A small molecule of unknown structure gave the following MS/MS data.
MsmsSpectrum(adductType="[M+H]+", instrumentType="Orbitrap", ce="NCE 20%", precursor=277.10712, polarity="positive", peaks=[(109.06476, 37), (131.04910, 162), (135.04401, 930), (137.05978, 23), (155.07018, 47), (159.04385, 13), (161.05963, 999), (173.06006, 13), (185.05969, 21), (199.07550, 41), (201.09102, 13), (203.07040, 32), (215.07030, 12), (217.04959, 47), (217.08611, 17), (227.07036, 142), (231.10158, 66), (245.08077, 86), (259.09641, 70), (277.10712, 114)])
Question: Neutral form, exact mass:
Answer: 276.0998
Question: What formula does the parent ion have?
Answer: C15H17O5+
Question: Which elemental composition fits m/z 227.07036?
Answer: C14H11O3+
Question: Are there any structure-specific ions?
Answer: 135.04401 = methylenedioxybenzyl or methoxybenzoyl
Question: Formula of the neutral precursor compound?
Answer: C15H16O5
Question: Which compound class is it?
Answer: Phenylpropanoids and polyketides > Kavalactones
Question: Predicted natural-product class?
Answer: Shikimates and Phenylpropanoids / Styrylpyrones / Kavalactones and derivatives
Question: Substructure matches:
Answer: lactone, methoxy, benzene ring
Question: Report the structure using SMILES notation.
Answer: COC1=CC(=O)OC(CCc2ccc3c(c2)OCO3)C1
Question: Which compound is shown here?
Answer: Dihydromethysticin
